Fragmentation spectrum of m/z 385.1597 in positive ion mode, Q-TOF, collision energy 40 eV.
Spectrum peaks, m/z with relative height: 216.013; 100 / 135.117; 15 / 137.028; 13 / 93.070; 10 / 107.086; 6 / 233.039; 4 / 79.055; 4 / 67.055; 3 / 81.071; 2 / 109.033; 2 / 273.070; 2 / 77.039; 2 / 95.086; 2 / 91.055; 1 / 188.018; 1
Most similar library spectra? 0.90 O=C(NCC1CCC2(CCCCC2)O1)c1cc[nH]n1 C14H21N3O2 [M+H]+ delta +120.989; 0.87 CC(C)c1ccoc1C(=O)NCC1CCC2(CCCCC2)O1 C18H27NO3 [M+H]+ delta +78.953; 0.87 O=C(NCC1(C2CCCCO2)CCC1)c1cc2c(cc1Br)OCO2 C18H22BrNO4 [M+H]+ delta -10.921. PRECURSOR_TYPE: [M+H]+. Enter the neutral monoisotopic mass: 384.1519. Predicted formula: C18H25FN2O4S. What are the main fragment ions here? 233.039 C8H10FN2O3S+; 216.013 C8H7FNO3S+; 135.117 C10H15+; 107.086 C8H11+. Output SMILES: CS(=O)(=O)Nc1cc(C(=O)NCC2CCC3(CCCCC3)O2)ccc1F.
